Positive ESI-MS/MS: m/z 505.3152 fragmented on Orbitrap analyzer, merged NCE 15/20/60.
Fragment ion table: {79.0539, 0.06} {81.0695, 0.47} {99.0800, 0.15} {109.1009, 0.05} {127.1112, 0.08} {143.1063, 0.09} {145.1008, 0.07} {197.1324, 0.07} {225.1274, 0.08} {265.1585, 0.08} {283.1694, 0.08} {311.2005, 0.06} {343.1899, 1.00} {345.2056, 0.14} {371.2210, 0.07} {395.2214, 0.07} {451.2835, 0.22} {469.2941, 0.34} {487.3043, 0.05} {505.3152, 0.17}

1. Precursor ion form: [M+H-H2O]+
2. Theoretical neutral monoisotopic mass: 522.3193
3. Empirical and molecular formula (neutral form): C29H46O8
4. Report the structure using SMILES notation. CC(=O)OC1CC2(C)C(CC1O)C(=O)C=C1C2CCC2(C)C(C(C)(O)C(O)CCC(C)(C)O)CCC12O
5. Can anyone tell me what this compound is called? 2-O-Acetyl-20-hydroxyecdysone
6. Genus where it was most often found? Rhaponticum
